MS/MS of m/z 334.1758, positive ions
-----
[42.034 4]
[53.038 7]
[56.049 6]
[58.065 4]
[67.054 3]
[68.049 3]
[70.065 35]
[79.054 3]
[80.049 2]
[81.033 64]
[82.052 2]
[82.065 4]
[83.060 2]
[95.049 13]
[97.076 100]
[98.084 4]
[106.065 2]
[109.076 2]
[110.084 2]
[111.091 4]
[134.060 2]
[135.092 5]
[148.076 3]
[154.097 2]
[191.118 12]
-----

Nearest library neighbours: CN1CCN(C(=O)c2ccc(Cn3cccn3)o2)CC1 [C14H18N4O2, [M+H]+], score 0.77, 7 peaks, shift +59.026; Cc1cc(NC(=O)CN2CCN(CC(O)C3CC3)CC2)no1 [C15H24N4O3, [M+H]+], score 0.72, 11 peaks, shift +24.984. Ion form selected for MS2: [M+H]+. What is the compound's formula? C17H23N3O4. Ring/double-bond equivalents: 8. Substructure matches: amide, alcohol, tertiary amine, piperazine, furan. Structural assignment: O=C(CN1CCN(CC(O)c2ccco2)CC1)NCc1ccco1. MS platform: Orbitrap ID-X. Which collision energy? NCE 60.
